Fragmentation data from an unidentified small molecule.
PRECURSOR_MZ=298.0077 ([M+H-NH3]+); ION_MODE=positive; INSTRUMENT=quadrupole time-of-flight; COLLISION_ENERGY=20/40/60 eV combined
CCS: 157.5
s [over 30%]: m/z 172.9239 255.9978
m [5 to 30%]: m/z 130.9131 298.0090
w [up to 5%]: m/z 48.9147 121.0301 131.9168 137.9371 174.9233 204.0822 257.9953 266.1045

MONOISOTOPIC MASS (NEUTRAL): 314.0266
Precursor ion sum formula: C12H13BrNO3+
Annotate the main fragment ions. 255.9978 C10H11BrNO2+; 172.9239 C5H2BrO2+
Which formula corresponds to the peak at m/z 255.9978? C10H11BrNO2+
Lost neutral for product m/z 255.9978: C2H2O
Chemical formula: C12H15BrN2O3
Unsaturation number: 6
Substructure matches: amide, piperidine, furan, aryl bromide
Compound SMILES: NC(=O)CC1CCCCN1C(=O)c1ccoc1Br
